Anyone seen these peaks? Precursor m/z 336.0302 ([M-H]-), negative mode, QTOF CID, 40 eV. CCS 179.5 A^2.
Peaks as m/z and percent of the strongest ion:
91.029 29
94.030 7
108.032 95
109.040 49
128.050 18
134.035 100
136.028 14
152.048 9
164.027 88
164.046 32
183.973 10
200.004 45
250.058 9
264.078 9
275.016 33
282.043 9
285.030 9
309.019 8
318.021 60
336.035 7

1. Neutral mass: 337.0385
2. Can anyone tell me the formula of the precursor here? C15H12Cl2N3O2-
3. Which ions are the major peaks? 318.021 C15H10Cl2N3O-, 164.027 C9H7ClN-, 134.035 C6H4N3O-
4. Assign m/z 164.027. C9H7ClN-
5. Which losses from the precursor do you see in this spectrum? H2O (water) to 318.021
6. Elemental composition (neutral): C15H13Cl2N3O2
7. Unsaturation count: 10
8. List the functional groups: amide, benzene ring, aryl chloride
9. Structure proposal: NC(=O)c1c[nH]c(C(=O)N2CCc3cc(Cl)cc(Cl)c3C2)c1
